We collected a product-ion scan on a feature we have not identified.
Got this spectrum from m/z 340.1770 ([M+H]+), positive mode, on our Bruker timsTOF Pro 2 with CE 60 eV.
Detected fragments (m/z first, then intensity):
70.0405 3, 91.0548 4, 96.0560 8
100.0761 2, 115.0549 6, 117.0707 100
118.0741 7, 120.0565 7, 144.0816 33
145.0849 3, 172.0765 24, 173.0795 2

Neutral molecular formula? C18H21N5O2
Structure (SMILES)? COC1CC(c2ncn[nH]2)N(C(=O)c2cc3c(C)cc(C)cc3[nH]2)C1
